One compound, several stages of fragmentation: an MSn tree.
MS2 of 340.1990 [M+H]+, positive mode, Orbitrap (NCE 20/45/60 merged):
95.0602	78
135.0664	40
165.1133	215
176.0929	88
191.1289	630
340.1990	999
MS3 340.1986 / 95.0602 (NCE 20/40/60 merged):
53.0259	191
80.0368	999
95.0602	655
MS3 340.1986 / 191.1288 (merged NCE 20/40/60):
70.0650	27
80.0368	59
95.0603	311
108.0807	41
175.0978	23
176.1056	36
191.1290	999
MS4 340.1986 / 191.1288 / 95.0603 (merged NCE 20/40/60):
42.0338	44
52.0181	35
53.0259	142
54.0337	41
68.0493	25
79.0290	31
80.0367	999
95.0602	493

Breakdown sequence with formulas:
C16H22N9+, minus C6H7N5 gives C10H15N4+
Proposed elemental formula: C16H21N9
Deduced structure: Cc1nnc2ccc(N3CCN(c4cc(N(C)C)ncn4)CC3)nn12
